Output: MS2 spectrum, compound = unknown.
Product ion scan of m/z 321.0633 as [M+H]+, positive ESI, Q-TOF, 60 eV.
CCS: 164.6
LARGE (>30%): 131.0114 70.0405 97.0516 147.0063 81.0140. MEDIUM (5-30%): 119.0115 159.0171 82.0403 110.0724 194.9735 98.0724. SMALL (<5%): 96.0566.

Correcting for [M+H]+, the parent compound comes out at 321.0633 - 1.0073 = 320.0560 Da.
Exam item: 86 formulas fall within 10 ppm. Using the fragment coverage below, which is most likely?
C12H15F2N2O2PS +0.1 ppm, 100%
C11H11F3N4O2S +1.7 ppm, 100%
C8H12F4N4O3S -1.9 ppm, 100%
C10H10F2N4O6 -2.6 ppm, 100%
C8H10ClFN8O3 +3.7 ppm, 100%
Fragment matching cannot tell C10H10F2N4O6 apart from C11H11F3N4O2S; the correct formula is C11H11F3N4O2S (+1.7 ppm, RDBE 7).
Annotated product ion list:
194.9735 C6H2F3O2S+, loss of C5H10N4
131.0114 C6H2F3+, loss of C5H10N4O2S
98.0724 C4H8N3+, loss of C7H4F3NO2S
82.0403 C3H4N3+, loss of C8H8F3NO2S
70.0405 C2H4N3+, loss of C9H8F3NO2S
Matched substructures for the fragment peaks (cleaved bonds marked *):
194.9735 *S(=O)(=O)c1ccc(F)c(F)c1F
131.0114 *c1ccc(F)c(F)c1F
98.0724 *c1nncn1CC
70.0405 *c1nncn1*
Hit: N-[(4-ethyl-4H-1,2,4-triazol-3-yl)methyl]-2,3,4-trifluorobenzene-1-sulfonamide, C11H11F3N4O2S, CCn1cnnc1CNS(=O)(=O)c1ccc(F)c(F)c1F
